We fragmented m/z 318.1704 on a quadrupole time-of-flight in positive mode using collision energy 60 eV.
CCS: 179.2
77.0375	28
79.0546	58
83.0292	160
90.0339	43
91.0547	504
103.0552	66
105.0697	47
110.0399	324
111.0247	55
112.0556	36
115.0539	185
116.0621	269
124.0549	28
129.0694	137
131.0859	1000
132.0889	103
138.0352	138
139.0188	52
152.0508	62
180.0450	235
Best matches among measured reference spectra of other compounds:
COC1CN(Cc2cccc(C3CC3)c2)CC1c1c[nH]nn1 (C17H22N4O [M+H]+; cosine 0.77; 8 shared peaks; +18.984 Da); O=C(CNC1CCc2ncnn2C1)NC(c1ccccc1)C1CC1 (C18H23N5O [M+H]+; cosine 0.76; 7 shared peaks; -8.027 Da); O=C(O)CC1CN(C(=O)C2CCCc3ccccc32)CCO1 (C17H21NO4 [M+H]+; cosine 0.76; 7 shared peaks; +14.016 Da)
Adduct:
[M+H]+
Monoisotopic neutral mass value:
317.1627
Which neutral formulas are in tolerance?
C18H23NO4 (+1.3 ppm), C15H24FNO5 (-2.3 ppm), C16H28FNS2 (-5.0 ppm), C16H20FN5O (-6.5 ppm); 26 CHNOPSFCl formulas within 10 ppm
What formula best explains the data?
C18H23NO4
Enter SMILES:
O=C(O)CN(C(=O)Cc1ccc2c(c1)CCC2)C1CCOCC1
